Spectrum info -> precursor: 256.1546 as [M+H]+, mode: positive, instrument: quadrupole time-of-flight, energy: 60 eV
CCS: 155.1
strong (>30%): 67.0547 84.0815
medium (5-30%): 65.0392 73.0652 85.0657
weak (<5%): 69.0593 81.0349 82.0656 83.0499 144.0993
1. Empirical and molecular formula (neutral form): C13H21NO4
2. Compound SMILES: COC(=O)C(C)N(C(=O)C1CCOCC1)C1CC1
